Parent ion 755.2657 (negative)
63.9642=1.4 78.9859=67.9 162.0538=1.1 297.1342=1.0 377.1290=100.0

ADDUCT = [2M-H]-
NEUTRAL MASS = 378.1362
FORMULA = C17H22N4O4S
PRECURSOR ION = C34H43N8O8S2-
NAME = N-[2-(3-hydroxyphenyl)ethyl]-5-methanesulfonyl-1-methyl-1H,4H,5H,6H,7H-pyrazolo[4,3-c]pyridine-4-carboxamide
SMILES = Cn1ncc2c1CCN(S(C)(=O)=O)C2C(=O)NCCc1cccc(O)c1
INSTRUMENT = Bruker timsTOF Pro 2
COLLISION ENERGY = 40 eV
CCS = 261.3
